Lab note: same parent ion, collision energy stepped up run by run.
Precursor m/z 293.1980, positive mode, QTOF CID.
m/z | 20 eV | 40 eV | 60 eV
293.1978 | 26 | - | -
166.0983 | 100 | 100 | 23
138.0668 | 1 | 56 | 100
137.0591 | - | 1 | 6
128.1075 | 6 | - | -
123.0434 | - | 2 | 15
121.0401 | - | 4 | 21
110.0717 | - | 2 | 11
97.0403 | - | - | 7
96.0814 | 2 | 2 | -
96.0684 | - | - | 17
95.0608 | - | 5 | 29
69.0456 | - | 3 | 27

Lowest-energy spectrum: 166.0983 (C8H12N3O+) on top. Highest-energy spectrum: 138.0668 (C6H8N3O+) on top.
1. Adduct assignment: [M+H]+
2. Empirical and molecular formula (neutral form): C15H24N4O2
3. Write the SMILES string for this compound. CCn1nc(C)c(NC(=O)N2CC=C(COC)CC2)c1C
